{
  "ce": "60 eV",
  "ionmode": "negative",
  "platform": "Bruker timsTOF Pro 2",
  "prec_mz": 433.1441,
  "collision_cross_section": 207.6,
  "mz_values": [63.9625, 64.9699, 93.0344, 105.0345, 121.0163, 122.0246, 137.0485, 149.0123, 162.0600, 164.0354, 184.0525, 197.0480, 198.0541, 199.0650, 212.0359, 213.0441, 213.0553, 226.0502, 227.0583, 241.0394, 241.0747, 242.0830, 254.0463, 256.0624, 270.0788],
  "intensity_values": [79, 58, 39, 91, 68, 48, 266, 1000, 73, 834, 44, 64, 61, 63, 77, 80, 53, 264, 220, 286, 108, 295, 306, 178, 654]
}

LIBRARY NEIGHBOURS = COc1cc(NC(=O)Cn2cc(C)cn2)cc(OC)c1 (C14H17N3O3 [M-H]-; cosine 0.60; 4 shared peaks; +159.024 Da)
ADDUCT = [M-H]-
FORMULA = C21H26N2O6S
SMILES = c1c(O)cc(OC)cc1NC(=O)c1ccc(OC)c(S(=O)(=O)N2CCCCC2C)c1
NAME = N-(3-hydroxy-5-methoxyphenyl)-4-methoxy-3-[(2-methylpiperidin-1-yl)sulfonyl]benzamide
